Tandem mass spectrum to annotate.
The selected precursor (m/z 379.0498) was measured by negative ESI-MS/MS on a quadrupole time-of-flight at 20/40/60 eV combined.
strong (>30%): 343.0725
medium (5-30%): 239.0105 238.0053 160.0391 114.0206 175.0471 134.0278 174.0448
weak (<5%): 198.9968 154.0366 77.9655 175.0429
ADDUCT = [M+Cl]-
NEUTRAL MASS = 344.0806
PRECURSOR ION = C15H15ClF3N2O2S-
FRAGMENTS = 343.0725 C15H14F3N2O2S-; 160.0391 C7H5F3N-
NEUTRAL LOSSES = ClH (hydrogen chloride) to 343.0725
FORMULA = C15H15F3N2O2S
RDBE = 8
GROUPS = aniline nitrogen; sulfonamide; benzene ring; trifluoromethyl
SMILES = Cc1ccccc1CNc1ccc(S(N)(=O)=O)c(C(F)(F)F)c1
